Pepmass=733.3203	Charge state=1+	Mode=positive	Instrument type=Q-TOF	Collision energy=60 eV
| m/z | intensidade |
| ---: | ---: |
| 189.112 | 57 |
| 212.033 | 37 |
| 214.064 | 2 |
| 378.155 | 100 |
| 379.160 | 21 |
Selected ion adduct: [2M+Na]+. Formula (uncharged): C18H21N5O3. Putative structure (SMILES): Cc1cc(CNC(=O)Cc2nc(-c3ccco3)oc2C)nc(N(C)C)n1.
